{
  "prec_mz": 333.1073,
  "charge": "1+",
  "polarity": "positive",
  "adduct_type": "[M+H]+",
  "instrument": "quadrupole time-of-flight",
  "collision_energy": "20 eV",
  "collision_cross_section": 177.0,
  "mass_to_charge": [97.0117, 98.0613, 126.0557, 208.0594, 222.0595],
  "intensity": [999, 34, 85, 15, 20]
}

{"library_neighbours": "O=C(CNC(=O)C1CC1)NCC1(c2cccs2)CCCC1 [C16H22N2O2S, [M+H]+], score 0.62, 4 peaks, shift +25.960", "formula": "C17H17FN2O2S", "fragments": "126.0557 C6H8NO2+; 98.0613 C5H8NO+", "smiles": "O=C(NCC(=O)N(Cc1cccs1)c1ccc(F)cc1)C1CC1"}
